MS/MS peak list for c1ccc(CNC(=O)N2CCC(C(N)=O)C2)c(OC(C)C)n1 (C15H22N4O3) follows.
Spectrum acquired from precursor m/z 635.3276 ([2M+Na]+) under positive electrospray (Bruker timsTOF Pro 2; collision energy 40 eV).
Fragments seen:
(287.1115 | 162) [C12H16N4NaO3+]
(329.1586 | 999) [C15H22N4NaO3+]
CCS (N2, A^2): 242.9
